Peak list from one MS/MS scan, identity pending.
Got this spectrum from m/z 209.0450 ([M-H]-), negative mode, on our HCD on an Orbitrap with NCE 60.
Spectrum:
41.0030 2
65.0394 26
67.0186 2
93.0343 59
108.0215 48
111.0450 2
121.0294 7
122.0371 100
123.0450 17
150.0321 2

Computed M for [M-H]-: 209.0450 + 1.0073 = 210.0523
Even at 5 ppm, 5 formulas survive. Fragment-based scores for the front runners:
C5H11ClN4O3 +1.5 ppm, 11%
C8H12F2O2S -1.6 ppm, 97%
C10H10O5 -2.6 ppm, 100%
C6H6F4N4 -2.8 ppm, 10%
C11H11FOS +3.9 ppm, 34%
Formula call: C10H10O5 | -2.6 ppm | RDBE 6
Breaking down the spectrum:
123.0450 C7H7O2-, loss of C3H2O3
122.0371 C7H6O2-, loss of C3H3O3
121.0294 C7H5O2-, loss of C3H4O3
108.0215 C6H4O2-, loss of C4H5O3
93.0343 C6H5O-, loss of C4H4O4
65.0394 C5H5-, loss of C5H4O5
Cleavage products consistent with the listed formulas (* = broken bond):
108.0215 *c1c(O)ccc(O)c1*
Compound: CC1OC(=O)c2c(O)ccc(O)c2C1O; Formula: C10H10O5
Biosynthetic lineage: Shikimates and Phenylpropanoids / Coumarins / Isocoumarins
